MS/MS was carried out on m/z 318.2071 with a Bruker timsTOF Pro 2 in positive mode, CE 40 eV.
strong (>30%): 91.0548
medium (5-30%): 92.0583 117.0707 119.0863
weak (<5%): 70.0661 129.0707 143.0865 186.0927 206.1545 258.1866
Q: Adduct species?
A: [M+H]+
Q: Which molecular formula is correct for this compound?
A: C19H27NO3
Q: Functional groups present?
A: amide, alcohol, benzene ring, pyrrolidine
Q: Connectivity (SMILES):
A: O=C(CC1(CO)CC1)N1CCC(OCCCc2ccccc2)C1
